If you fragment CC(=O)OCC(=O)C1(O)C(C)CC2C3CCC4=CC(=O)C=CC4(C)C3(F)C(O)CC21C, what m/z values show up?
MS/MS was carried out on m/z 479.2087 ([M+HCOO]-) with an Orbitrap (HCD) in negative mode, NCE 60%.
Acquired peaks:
44.9977 | 95
59.0133 | 100
121.0650 | 3
292.1096 | 10
307.1326 | 11
310.1201 | 4
311.1632 | 2
325.1436 | 9
353.1743 | 5
